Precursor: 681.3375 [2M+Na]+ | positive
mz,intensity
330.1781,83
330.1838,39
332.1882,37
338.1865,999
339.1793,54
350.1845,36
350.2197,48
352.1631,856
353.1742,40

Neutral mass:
329.1739
Formula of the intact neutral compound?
C18H23N3O3
Which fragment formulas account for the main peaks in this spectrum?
352.1631 C18H23N3NaO3+
Unsaturation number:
9
Instrument:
Bruker timsTOF Pro 2
Energy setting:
40 eV
Collision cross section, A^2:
247.2
